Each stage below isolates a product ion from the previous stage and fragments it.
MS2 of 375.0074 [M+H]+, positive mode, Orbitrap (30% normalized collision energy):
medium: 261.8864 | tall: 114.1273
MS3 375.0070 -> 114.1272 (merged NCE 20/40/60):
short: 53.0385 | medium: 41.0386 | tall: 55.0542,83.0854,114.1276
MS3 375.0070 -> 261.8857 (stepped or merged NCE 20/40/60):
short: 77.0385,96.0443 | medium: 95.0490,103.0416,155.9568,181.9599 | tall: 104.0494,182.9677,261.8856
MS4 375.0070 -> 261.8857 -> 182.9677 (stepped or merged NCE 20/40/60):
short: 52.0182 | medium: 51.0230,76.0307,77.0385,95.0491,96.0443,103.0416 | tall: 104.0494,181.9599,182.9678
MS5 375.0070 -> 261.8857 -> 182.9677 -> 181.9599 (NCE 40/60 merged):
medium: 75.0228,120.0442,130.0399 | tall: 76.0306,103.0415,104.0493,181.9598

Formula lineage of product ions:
C14H21Br2N2+ -(C7H5Br2N)-> C7H16N+
C14H21Br2N2+ -(C7H15N)-> C7H6Br2N+ -(Br)-> C7H6BrN+ -(H)-> C7H5BrN+
Q: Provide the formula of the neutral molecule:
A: C14H20Br2N2
Q: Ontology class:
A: Benzenoids > Benzene and substituted derivatives > Phenylmethylamines
Q: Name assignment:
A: bromhexine
Q: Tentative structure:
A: CN(Cc1cc(Br)cc(Br)c1N)C1CCCCC1
